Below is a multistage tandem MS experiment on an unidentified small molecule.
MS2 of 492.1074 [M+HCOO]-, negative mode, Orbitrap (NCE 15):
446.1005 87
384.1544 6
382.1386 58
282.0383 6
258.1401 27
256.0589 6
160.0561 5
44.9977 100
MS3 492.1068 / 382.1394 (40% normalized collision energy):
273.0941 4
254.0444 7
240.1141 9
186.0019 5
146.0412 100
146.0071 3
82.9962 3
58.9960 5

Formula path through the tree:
C22H23FN3O5S2-, minus CH2O4S gives C21H21FN3OS-
Question: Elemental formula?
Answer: C21H22FN3O3S2
Question: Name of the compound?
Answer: 1-{4-[5-(4-FLUOROPHENYL)-4-METHYL-1,1-DIOXIDO-3-ISOTHIAZOLYL]-1,4-DIAZEPAN-1-YL}-2-(3-THIENYL)ETHANONE
Question: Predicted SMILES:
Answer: CC1=C(c2ccc(F)cc2)S(=O)(=O)N=C1N1CCCN(C(=O)Cc2ccsc2)CC1
